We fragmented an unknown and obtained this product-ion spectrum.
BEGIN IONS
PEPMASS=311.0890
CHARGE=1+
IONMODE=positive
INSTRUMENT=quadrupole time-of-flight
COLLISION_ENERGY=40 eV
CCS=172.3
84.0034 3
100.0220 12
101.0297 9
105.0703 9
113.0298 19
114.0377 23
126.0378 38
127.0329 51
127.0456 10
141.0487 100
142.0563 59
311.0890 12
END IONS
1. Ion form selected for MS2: [M+H]+
2. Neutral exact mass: 310.0810
3. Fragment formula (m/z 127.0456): C6H9NS+
4. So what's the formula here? C14H18N2O2S2
5. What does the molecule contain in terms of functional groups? sulfonamide; benzene ring; thiazole
6. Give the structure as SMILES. Cc1nc(C)c(CNS(=O)(=O)c2cc(C)ccc2C)s1
